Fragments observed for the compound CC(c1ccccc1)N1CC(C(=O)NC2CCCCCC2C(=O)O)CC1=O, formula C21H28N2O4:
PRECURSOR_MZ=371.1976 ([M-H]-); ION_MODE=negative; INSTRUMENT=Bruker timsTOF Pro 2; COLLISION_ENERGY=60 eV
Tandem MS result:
over 30%: 98.025. 5 to 30%: 70.030,156.103.
